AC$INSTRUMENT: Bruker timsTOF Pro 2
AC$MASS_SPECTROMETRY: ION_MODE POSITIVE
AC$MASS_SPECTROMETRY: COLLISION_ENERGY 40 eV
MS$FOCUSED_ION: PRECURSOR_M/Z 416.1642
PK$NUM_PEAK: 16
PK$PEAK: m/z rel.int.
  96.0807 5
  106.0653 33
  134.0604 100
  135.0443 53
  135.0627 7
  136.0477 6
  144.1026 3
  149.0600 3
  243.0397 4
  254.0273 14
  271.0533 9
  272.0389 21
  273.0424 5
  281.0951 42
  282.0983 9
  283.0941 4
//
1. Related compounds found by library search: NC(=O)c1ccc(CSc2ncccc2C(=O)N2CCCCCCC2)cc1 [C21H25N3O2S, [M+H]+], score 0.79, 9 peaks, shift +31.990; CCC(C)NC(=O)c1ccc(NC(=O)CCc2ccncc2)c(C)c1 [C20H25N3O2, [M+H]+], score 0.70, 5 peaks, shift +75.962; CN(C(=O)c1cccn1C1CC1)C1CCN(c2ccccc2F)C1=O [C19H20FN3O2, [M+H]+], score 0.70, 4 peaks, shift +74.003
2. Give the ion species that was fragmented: [M+H]+
3. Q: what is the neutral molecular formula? C21H25N3O4S
4. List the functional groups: amide, alcohol, methoxy, thioether, benzene ring, pyridine, pyrrolidine
5. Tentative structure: COCC1(CO)CCN(C(=O)c2cccnc2SCc2ccc(C(N)=O)cc2)C1
